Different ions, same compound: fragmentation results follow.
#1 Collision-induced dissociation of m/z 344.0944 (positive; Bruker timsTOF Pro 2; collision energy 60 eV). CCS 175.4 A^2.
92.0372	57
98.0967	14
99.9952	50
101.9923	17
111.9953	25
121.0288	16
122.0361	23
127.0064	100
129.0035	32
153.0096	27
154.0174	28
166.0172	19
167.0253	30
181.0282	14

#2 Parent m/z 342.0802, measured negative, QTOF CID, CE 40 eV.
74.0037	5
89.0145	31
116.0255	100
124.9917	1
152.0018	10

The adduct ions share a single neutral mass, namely 343.0871 from 344.0944 as [M+H]+; 343.0875 from 342.0802 as [M-H]-.
Q: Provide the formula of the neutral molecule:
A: C13H18ClN5O2S
Q: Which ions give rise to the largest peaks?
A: from the [M-H]- precursor, 152.0018 C6H3ClN3-; 116.0255 C6H2N3-
Q: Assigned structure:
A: c1(Cl)ccc2nnc(CNS(=O)(=O)N3CCCCCC3)n2c1
Q: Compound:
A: N-({6-chloro-[1,2,4]triazolo[4,3-a]pyridin-3-yl}methyl)azepane-1-sulfonamide
